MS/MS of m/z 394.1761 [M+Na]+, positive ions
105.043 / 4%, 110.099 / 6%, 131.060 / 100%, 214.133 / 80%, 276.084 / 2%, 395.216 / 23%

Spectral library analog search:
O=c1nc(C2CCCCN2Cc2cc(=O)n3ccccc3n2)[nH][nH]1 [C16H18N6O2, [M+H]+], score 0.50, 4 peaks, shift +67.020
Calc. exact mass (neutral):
371.1858
State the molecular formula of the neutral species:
C21H21N7
Assign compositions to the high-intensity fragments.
131.060 C8H7N2+, 105.043 C4H6N2Na+
Identify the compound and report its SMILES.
Cc1ccnc(N2CCN(c3ncnc4c3cnn4-c3ccccc3)CC2)c1
Instrument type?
Bruker timsTOF Pro 2
CE:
stepped 20/40/60 eV
